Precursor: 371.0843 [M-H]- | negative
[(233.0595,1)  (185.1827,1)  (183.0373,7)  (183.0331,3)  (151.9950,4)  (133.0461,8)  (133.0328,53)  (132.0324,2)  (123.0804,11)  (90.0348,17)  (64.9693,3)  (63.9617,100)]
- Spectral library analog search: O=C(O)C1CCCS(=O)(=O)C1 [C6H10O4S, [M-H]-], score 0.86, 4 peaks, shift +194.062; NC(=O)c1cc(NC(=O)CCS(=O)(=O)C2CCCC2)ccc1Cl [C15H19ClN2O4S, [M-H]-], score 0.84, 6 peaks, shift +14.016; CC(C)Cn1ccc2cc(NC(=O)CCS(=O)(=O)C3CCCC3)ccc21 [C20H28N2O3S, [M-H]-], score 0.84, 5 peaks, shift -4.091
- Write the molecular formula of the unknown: C16H21ClN2O4S
- Fragment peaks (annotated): 183.0331 C8H8ClN2O-, 133.0328 C5H9O2S-, 90.0348 C6H4N-, 64.9693 HO2S-, 63.9617 O2S-
- Structure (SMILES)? CNC(=O)c1ccc(Cl)c(NC(=O)CCS(=O)(=O)C2CCCC2)c1
- MS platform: Bruker timsTOF Pro 2
- Collision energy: 60 eV
- CCS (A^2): 185.5
